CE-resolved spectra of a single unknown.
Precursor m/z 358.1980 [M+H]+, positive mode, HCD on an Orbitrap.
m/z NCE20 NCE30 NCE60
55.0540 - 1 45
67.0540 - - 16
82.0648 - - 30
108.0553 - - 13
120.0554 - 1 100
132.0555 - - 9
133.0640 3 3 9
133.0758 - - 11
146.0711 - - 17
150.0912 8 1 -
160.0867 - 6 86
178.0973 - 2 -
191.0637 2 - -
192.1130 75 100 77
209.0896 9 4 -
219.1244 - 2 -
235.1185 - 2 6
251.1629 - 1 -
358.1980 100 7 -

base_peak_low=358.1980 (C17H24N7O2+); base_peak_high=120.0554 (C6H6N3+)
Identify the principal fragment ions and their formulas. 192.1130 C10H14N3O+; 160.0867 C9H10N3+; 146.0711 C8H8N3+; 133.0758 C8H9N2+; 120.0554 C6H6N3+; 108.0553 C5H6N3+; 82.0648 C5H8N+; 67.0540 C5H7+
Which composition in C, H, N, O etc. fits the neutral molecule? C17H23N7O2
What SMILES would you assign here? COC1CC(CNC(=O)c2cn(CC3CC3)nn2)N(c2ccncn2)C1
